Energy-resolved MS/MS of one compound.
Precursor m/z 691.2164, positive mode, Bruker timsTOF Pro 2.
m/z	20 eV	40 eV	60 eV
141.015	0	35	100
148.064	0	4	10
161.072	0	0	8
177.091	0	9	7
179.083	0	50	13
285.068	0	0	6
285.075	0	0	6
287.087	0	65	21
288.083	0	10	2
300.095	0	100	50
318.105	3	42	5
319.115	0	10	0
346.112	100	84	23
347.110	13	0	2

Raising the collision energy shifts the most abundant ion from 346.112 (C16H14F2N5O2+) to 141.015 (C7H3F2O+).
- In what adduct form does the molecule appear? [2M+H]+
- Base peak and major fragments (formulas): 346.112 C16H14F2N5O2+; 141.015 C7H3F2O+
- Determine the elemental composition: C16H13F2N5O2
- Exam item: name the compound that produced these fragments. 2,4-difluoro-N-[4-methoxy-3-(5-methyl-1H-1,2,3,4-tetrazol-1-yl)phenyl]benzamide
- Structure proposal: COc1ccc(NC(=O)c2ccc(F)cc2F)cc1-n1nnnc1C
